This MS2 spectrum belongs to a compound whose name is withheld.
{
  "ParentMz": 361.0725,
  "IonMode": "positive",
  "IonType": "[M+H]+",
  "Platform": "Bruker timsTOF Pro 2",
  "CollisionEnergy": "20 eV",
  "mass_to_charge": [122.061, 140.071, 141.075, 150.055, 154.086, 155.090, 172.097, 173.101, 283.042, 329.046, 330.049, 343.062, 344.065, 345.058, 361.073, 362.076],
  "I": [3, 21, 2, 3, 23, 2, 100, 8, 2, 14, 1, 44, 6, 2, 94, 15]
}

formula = C15H18Cl2N2O4
smiles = COC(=O)C1CC(O)CN(CC(=O)Nc2cc(Cl)ccc2Cl)C1
name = methyl 1-{[(2,5-dichlorophenyl)carbamoyl]methyl}-5-hydroxypiperidine-3-carboxylate
